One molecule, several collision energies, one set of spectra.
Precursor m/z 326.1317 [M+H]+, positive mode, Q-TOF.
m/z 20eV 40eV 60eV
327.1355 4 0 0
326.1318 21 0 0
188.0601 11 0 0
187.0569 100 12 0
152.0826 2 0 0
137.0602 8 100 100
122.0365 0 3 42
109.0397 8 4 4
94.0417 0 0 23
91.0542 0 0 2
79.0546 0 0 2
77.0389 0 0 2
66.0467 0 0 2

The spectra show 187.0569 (C9H9F2O2+) as the strongest signal at low energy, with 137.0602 (C8H9O2+) taking its place at high energy.
1. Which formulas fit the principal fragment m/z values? 187.0569 C9H9F2O2+; 137.0602 C8H9O2+
2. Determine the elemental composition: C15H17F2N3O3
3. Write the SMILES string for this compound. COc1cc(CN(C)C(=O)c2cnn(C)c2)ccc1OC(F)F
4. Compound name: N-{[4-(difluoromethoxy)-3-methoxyphenyl]methyl}-N,1-dimethyl-1H-pyrazole-4-carboxamide
